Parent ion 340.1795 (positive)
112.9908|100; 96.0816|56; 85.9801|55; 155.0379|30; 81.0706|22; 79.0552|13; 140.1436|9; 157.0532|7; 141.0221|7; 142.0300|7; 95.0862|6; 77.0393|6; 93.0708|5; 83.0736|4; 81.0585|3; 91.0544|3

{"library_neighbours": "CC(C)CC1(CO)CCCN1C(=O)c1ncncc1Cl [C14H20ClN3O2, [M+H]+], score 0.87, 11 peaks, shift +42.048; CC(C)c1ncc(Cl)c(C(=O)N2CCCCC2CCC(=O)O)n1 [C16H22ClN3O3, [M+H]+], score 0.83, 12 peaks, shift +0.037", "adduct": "[M+H]+", "formula": "C17H26ClN3O2", "rdbe": "6", "smiles": "CC(C)CC1(CO)CCCN1C(=O)c1nc(C(C)C)ncc1Cl", "name": "{1-[5-chloro-2-(propan-2-yl)pyrimidine-4-carbonyl]-2-(2-methylpropyl)pyrrolidin-2-yl}methanol", "instrument": "Bruker timsTOF Pro 2", "collision_energy": "60 eV", "ccs": "179.3"}
